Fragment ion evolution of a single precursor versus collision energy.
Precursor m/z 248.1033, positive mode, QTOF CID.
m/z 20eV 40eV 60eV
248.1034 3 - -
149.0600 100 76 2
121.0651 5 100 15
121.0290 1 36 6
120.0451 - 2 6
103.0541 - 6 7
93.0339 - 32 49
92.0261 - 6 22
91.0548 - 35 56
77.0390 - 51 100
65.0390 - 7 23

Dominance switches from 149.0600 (C9H9O2+) to 77.0390 (C6H5+) across the collision energy range.
1. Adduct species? [M+H]+
2. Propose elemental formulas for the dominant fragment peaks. 149.0600 C9H9O2+, 121.0651 C8H9O+, 121.0290 C7H5O2+, 93.0339 C6H5O+, 92.0261 C4H2N3+, 91.0548 C7H7+, 77.0390 C6H5+, 65.0390 C5H5+
3. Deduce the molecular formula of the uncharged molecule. C12H13N3O3
4. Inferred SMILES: CCOc1cccc(C(=O)Nc2nonc2C)c1
